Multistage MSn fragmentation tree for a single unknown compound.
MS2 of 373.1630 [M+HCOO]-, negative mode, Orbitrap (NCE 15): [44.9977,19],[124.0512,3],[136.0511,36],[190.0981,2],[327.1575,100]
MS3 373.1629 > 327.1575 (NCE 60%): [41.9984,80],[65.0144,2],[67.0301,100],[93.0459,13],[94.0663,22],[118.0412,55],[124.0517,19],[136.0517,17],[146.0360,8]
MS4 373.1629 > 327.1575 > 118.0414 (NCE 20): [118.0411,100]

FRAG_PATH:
C17H21N6O4- -(CH2O2)-> C16H19N6O2- -(C10H15N3O2)-> C6H4N3-
{"formula": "C16H20N6O2", "smiles": "CNC(=O)c1ccn(C2CCCN(c3ccncc3C(N)=O)C2)n1"}
